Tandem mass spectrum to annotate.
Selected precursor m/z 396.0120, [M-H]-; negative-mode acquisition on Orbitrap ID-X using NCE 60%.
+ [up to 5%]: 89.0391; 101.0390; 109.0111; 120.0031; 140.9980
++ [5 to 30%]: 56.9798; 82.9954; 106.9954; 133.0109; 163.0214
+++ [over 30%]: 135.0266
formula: C17H16ClNO4S2
smiles: COc1ccc(S(=O)(=O)NCC(c2ccco2)c2cccs2)cc1Cl
name: 3-chloro-N-[2-(furan-2-yl)-2-(thiophen-2-yl)ethyl]-4-methoxybenzene-1-sulfonamide
